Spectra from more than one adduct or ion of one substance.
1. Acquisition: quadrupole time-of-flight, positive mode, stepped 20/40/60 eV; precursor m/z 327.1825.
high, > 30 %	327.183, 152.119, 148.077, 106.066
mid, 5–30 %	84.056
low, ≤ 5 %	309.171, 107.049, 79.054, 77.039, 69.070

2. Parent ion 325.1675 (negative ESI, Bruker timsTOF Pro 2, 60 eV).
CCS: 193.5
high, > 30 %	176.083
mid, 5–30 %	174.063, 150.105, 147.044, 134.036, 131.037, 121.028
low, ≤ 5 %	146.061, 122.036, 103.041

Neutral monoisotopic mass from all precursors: 326.1752 from 327.1825 as [M+H]+; 326.1748 from 325.1675 as [M-H]-.
{"formula": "C18H22N4O2", "fragments": "from the [M-H]- precursor, 176.083 C9H10N3O-, 150.105 C8H12N3-, 147.044 C9H7O2-, 134.036 C6H4N3O-", "smiles": "CC(=O)Nc1ccc(CC(=O)Nc2cc(C3CCCC3)[nH]n2)cc1"}
